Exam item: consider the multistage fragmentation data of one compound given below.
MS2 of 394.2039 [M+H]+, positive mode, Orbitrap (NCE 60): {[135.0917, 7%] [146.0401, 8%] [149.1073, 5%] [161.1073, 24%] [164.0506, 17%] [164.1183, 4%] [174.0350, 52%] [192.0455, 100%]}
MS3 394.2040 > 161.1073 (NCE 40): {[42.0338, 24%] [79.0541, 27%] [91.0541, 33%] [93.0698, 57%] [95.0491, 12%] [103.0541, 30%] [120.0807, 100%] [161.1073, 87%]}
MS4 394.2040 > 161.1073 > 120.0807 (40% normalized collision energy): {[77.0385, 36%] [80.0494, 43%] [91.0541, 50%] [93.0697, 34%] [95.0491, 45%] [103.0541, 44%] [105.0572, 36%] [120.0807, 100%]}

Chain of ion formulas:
C22H25FN5O+ -(C12H12FN3O)-> C10H13N2+ -(C2H3N)-> C8H10N+
FORMULA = C22H24FN5O
SMILES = Cc1nc(C2CCN(C(=O)c3cc(F)cc4cccnc34)CC2)c2n1CCNC2
